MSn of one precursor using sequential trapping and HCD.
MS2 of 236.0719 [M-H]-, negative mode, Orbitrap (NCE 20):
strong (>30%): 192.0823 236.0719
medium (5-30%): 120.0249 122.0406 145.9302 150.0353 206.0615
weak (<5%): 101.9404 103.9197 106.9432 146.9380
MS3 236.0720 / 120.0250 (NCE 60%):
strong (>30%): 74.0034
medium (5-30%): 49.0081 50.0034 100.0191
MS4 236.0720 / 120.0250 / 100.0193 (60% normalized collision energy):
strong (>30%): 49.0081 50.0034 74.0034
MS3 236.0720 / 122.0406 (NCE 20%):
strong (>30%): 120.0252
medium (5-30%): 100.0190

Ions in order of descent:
C12H11FNO3-, minus C5H8O3 gives C7H3FN-, minus FH gives C7H2N-
C12H11FNO3-, minus C5H6O3 gives C7H5FN-
FORMULA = C12H12FNO3
SMILES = O=C(O)C1CC(=O)N(Cc2cccc(F)c2)C1
